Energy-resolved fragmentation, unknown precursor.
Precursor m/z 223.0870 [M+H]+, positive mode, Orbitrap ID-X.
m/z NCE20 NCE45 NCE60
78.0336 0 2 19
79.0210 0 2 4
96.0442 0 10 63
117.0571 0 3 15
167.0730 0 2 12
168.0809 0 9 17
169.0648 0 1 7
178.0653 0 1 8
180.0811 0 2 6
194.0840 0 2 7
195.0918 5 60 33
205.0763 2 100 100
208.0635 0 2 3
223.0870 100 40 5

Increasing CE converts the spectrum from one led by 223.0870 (C14H11N2O+) to one led by 205.0763 (C14H9N2+).
Question: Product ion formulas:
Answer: 205.0763 C14H9N2+; 195.0918 C13H11N2+; 117.0571 C8H7N+; 78.0336 C5H4N+
Question: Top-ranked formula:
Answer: C14H10N2O
Question: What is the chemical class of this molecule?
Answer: Indoles and derivatives / Indolines
Question: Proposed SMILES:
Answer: O=C1Nc2ccccc2C1=Cc1ccccn1
